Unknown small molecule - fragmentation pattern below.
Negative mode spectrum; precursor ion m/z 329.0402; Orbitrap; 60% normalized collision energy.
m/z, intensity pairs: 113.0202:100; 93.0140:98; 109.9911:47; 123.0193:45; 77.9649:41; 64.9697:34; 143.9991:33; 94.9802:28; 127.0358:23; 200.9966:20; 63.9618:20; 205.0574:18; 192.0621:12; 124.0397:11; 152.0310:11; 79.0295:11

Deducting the [M-H]- adduct from the precursor gives 329.0402 + 1.0073 = 330.0475 Da.
Only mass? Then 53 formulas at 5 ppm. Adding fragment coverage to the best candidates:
C8H13ClF2N6O2S -0.8 ppm, 77%
C8H15FN4O5S2 +2.1 ppm, 78%
C13H12F2N2O4S -3.4 ppm, 100%
Since C13H12F2N2O4S explains more fragment intensity than any rival, it was chosen (-3.4 ppm, RDBE 8).
Main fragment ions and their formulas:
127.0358 C7H5F2-, loss of C6H6N2O4S
113.0202 C6H3F2-, loss of C7H8N2O4S
93.0140 C6H2F-, loss of C7H9FN2O4S
77.9649 NO2S-, loss of C13H11F2NO2
64.9697 HO2S-, loss of C13H10F2N2O2
Spectrum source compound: COC(=O)C1=CN(Cc2cc(F)cc(F)c2)S(=O)(=O)N=C1C, C13H12F2N2O4S.
